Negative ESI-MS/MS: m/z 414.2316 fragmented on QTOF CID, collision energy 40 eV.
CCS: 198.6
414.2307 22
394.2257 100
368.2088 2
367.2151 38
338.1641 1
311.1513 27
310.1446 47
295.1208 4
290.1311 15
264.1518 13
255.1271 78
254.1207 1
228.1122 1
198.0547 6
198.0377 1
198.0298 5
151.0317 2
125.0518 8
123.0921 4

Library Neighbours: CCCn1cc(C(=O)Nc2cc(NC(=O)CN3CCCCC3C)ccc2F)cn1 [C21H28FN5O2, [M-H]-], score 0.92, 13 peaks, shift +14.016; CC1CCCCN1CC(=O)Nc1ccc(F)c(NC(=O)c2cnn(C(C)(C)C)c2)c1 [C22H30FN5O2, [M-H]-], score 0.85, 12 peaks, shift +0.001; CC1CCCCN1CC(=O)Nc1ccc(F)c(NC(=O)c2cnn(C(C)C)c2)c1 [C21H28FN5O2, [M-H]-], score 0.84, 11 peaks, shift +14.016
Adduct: [M-H]-
Formula: C22H30FN5O2
Neutral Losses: FH (hydrogen fluoride) to 394.2257
Smiles: CC(C)Cn1cc(C(=O)Nc2cc(NC(=O)CN3CCCCC3C)ccc2F)cn1
Name: N-{2-fluoro-5-[2-(2-methylpiperidin-1-yl)acetamido]phenyl}-1-(2-methylpropyl)-1H-pyrazole-4-carboxamide
